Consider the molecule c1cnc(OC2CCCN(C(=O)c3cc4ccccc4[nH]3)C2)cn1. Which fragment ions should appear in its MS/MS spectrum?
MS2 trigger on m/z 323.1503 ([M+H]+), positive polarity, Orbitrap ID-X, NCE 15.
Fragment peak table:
#mz,rel. int.,ion
323.1503,5.0,C18H19N4O2+
227.1180,100.0,C14H15N2O+
144.0446,5.7,C9H6NO+
130.0651,2.5,
110.0599,4.2,C6H8NO+
84.0806,6.9,C5H10N+
